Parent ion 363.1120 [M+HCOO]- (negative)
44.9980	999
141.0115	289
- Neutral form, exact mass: 318.1135
- Which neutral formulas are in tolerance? C8H21ClFN6O2P (+0.6 ppm), C17H19ClN2O2 (+0.9 ppm), C12H22ClF3N2S (-2.0 ppm), C14H23Cl2F3 (+2.8 ppm), C11H20F2O8 (+3.7 ppm); 29 CHNOPSFCl formulas within 5 ppm
- Which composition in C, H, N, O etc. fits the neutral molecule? C17H19ClN2O2
- Annotated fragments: 141.0115 C7H6ClO-
- In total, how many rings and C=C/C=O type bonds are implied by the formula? 9
- Report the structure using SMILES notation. Cc1cc(Cl)ccc1OCCCC(=O)NCc1cccnc1
- MS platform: Orbitrap ID-X
- Energy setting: NCE 60%
